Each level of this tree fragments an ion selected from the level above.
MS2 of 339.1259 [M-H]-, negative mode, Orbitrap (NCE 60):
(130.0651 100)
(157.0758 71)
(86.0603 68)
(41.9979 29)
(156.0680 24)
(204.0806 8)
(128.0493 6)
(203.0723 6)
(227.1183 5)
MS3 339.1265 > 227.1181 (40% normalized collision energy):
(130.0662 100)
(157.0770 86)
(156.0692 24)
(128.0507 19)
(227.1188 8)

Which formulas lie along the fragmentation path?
C20H20ClN2O- -(C6H5Cl)-> C14H15N2O-
Formula	C20H21ClN2O
Class	Indoles
Name	N-[2-(2-chlorophenyl)-2-(1H-indol-3-yl)ethyl]-2-methylpropanamide
Smiles	CC(C)C(=O)NCC(c1ccccc1Cl)c1c[nH]c2ccccc12
